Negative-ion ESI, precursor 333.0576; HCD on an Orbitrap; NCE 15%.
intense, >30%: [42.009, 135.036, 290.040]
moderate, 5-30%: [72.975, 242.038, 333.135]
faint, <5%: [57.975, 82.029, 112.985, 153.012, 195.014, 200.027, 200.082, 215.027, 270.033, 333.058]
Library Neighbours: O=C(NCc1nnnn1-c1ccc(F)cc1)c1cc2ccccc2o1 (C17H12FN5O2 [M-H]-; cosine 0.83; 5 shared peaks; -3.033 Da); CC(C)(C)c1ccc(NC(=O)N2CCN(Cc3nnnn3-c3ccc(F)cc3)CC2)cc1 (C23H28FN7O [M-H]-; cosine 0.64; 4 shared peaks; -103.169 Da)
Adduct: [M-H]-
Formula: C13H11FN6O2S
Precursor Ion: C13H10FN6O2S-
Fragments: 82.029 C4H4NO-; 72.975 C2HOS-
Smiles: Cc1cc(NC(=O)CSc2nnnn2-c2ccccc2F)no1
